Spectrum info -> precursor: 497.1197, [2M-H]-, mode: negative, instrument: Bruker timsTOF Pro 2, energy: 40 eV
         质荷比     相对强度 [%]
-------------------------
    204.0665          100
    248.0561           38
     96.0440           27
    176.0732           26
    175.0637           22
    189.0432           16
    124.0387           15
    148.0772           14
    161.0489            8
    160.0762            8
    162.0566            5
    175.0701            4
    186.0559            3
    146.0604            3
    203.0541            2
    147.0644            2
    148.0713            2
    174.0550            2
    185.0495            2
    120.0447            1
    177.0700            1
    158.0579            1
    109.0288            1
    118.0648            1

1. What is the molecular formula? C12H11NO5
2. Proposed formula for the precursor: C24H21N2O10-
3. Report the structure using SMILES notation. Cc1occc1C(=O)NCc1ccc(C(=O)O)o1
